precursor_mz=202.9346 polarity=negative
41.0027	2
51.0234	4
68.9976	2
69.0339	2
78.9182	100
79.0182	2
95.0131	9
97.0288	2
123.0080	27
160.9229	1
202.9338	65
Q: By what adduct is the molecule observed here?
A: [M-H]-
Q: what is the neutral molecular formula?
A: C6H5BrO3
Q: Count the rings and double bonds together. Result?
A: 4
Q: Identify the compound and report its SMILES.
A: Oc1cc(O)c(Br)c(O)c1
Q: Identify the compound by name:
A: 2-bromobenzene-1,3,5-triol
Q: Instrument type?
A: Orbitrap ID-X
Q: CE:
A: NCE 20/30/60 merged
